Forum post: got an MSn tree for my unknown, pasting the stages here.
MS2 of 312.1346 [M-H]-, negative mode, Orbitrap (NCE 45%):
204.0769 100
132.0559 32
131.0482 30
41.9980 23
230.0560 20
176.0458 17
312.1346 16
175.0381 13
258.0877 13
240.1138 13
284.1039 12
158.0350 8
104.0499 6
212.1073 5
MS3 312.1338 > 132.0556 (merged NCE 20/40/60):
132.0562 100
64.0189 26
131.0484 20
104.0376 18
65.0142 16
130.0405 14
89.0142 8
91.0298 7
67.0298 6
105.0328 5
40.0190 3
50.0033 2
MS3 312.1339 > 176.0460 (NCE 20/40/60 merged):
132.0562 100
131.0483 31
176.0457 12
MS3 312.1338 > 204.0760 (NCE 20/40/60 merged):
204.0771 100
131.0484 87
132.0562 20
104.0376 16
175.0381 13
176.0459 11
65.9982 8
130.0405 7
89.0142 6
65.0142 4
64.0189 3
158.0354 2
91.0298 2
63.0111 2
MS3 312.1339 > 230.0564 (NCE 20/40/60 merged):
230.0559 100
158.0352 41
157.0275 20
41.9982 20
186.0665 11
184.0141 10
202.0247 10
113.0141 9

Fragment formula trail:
C17H18N3O3- -(C9H12O)-> C8H6N3O2-
C17H18N3O3- -(C6H10)-> C11H8N3O3-
Give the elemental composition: C17H19N3O3. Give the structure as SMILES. c1nn2ccc(NC(=O)C3CC=CCC3)cc2c1C(=O)OCC.
